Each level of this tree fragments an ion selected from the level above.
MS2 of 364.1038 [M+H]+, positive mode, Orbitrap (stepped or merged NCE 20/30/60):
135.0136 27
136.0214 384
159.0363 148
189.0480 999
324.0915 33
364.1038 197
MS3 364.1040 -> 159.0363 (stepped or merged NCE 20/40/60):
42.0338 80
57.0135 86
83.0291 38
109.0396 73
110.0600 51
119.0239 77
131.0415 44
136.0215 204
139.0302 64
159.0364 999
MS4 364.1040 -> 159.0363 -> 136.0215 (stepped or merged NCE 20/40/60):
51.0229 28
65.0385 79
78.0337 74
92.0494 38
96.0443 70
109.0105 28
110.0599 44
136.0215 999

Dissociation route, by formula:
C16H16F2N5OS+ -(C10H11N3S)-> C6H5F2N2O+
formula	C16H15F2N5OS
smiles	Cn1ncc(C(=O)NCCc2nc(-c3ccccn3)cs2)c1C(F)F
